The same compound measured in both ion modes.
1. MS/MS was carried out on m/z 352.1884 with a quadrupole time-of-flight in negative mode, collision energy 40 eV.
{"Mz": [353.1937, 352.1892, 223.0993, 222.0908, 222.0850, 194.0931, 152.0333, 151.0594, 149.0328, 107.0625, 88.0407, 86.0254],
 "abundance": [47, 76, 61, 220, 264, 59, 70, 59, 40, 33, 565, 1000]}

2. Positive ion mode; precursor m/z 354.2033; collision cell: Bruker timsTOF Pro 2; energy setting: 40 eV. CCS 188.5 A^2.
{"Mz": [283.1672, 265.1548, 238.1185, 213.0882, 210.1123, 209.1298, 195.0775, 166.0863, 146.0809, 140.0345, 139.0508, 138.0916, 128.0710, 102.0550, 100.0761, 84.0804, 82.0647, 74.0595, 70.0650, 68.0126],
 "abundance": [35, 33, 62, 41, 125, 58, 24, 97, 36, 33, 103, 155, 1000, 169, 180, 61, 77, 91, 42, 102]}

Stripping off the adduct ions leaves 353.1957 from 352.1884 as [M-H]-, 353.1960 from 354.2033 as [M+H]+.
Formula	C17H27N3O5
Fragments	from the [M+H]+ precursor, 210.1123 C11H16NO3+; 138.0916 C8H12NO+; 128.0710 C6H10NO2+; 102.0550 C4H8NO2+; 100.0761 C5H10NO+
Smiles	CCC(CC)c1cc(C(=O)N2CCOC(CN(C)CC(=O)O)C2)on1
